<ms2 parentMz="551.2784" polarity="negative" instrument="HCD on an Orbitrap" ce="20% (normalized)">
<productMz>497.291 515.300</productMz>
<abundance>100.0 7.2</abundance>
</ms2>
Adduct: [M+Cl]-
Candidate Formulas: C30H44O7 (+0.6 ppm), C23H44N6O5S (-0.8 ppm), C26H49ClF3O2P (-4.0 ppm), C27H44N6S2 (+4.1 ppm); 77 CHNOPSFCl formulas within 5 ppm
Formula: C30H44O7
Fragments: 515.300 C30H43O7-; 497.291 C30H41O6-
Class: Lipids and lipid-like molecules > Prenol lipids
Np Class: Terpenoids / Triterpenoids / Lanostane, Tirucallane and Euphane triterpenoids
Smiles: CC(CC(=O)CC(C)C1CC(=O)C2(C)C3=C(C(=O)CC12C)C1(C)CCC(O)C(C)(C)C1CC3O)C(=O)O
Name: Ganoderic acid B
Reported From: Ganoderma lucidum, Ganoderma sinense
